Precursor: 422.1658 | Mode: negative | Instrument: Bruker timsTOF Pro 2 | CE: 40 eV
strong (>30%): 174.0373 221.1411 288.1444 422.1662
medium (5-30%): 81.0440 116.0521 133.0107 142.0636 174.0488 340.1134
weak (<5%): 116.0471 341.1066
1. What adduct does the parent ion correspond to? [M-H]-
2. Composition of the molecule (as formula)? C22H25N5O2S
3. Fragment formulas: 340.1134 C18H18N3O2S-; 221.1411 C11H17N4O-; 174.0373 C10H8NS-
4. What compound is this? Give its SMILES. C1CN(C(=O)c2cnc(Cc3ccccc3)s2)CCC1CNC(=O)c1cnn(C)c1
5. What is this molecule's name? N-{[1-(2-benzyl-1,3-thiazole-5-carbonyl)piperidin-4-yl]methyl}-1-methyl-1H-pyrazole-4-carboxamide
